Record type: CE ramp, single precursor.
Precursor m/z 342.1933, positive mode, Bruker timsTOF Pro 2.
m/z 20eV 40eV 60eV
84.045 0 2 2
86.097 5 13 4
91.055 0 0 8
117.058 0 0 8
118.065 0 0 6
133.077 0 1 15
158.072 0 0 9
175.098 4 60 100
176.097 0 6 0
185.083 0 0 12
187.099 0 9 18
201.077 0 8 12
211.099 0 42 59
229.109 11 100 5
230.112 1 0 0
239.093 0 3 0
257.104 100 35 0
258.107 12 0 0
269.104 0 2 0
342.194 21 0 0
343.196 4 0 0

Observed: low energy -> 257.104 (C13H13N4O2+) base peak; high energy -> 175.098 (C9H11N4+) base peak.
Which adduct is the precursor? [M+H]+. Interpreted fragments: 257.104 C13H13N4O2+, 229.109 C12H13N4O+, 211.099 C12H11N4+, 201.077 C10H9N4O+, 187.099 C10H11N4+, 185.083 C10H9N4+, 175.098 C9H11N4+, 86.097 C5H12N+. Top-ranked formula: C18H23N5O2. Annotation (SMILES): O=C1CC(C(=O)Nc2nnc(-c3ccc(C)cc3)[nH]2)CN1CC(C)C.
